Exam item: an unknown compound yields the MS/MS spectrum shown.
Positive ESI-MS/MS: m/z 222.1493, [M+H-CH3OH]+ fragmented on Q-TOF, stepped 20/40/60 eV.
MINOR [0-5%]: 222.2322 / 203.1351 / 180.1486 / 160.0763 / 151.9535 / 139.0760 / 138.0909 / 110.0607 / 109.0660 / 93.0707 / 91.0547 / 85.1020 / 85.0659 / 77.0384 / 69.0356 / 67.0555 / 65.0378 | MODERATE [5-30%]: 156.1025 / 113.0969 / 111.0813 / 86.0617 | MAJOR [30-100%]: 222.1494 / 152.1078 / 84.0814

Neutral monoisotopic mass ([M+H-CH3OH]+): 222.1493 + 31.0189 = 253.1682 Da
The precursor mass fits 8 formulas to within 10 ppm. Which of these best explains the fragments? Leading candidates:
C14H23NO3 +1.8 ppm, 82%
C11H24FNO4 -2.8 ppm, 23%
C8H24N5O2P +5.8 ppm, 69%
C7H20FN7O2 +7.8 ppm, 59%
Fragments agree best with C14H23NO3, which has 4 rings plus double bonds and a +1.8 ppm error.
Formulas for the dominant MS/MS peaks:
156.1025 C8H14NO2+, loss of C5H6
152.1078 C9H14NO+, loss of C4H6O
138.0909 C8H12NO+, loss of C5H8O
113.0969 C7H13O+, loss of C6H7NO
111.0813 C7H11O+, loss of C6H9NO
110.0607 C6H8NO+, loss of C7H12O
91.0547 C7H7+, loss of C6H13NO2
86.0617 C4H8NO+, loss of C9H12O
84.0814 C5H10N+, loss of C8H10O2
In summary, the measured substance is C=C(C)C1OCCC1C(=O)NC1CCCC1OC, of composition C14H23NO3.
